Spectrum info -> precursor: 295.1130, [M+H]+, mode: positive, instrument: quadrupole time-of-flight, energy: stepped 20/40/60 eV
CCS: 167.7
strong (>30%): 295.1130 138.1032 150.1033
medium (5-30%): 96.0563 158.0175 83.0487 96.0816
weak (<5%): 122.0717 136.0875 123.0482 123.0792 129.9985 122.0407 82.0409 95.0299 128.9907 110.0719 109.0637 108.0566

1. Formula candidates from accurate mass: C11H16F6O2 (+0.9 ppm), C14H18F4S (-2.8 ppm), C14H16ClFN4 (+3.3 ppm); 36 CHNOPSFCl formulas within 10 ppm
2. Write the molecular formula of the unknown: C14H16ClFN4
3. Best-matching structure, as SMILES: Fc1ccc(NCc2nnc3n2CCCCC3)cc1Cl
4. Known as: 3-chloro-4-fluoro-N-({5H,6H,7H,8H,9H-[1,2,4]triazolo[4,3-a]azepin-3-yl}methyl)aniline
